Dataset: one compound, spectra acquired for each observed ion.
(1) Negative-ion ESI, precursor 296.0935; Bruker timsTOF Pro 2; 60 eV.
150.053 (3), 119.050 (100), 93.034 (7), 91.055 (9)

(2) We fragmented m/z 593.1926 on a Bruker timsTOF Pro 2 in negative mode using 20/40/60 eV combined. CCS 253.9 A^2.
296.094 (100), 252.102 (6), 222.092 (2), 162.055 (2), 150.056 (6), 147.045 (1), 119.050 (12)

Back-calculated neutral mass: 297.1008 from 296.0935 as [M-H]-; 297.0999 from 593.1926 as [2M-H]-.
{"formula": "C17H15NO4", "fragments": "from the [M-H]- precursor, 119.050 C8H7O-; 93.034 C6H5O-; 91.055 C7H7-", "smiles": "c1cccc2c1C(C(=O)NCc1cccc(C(=O)O)c1)CO2", "name": "3-{[(2,3-dihydro-1-benzofuran-3-yl)formamido]methyl}benzoic acid"}
